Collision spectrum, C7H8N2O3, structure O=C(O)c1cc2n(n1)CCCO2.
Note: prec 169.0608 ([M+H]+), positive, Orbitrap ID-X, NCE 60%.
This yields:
41.0384 75
53.0020 59
67.0287 348
68.0127 999
93.0444 199
95.0236 273
151.0499 206
169.0606 452
